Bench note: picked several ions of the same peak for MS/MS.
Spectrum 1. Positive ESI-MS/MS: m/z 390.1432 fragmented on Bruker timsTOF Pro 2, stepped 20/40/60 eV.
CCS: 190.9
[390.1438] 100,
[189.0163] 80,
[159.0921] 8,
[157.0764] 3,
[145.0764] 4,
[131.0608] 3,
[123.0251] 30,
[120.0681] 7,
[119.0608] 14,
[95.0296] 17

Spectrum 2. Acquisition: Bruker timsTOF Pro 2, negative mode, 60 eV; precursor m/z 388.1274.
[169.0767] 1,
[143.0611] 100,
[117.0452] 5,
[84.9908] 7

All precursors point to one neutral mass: 389.1359 from 390.1432 as [M+H]+; 389.1347 from 388.1274 as [M-H]-.
- what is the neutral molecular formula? C20H18F3N3O2
- Peak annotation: from the [M-H]- precursor, 143.0611 C9H7N2-, 117.0452 C7H5N2-, 84.9908 CF3O-
- Structure, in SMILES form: c1ccc2c(C3CCN(C(=O)c4ccccc4OC(F)(F)F)CC3)c[nH]c2n1
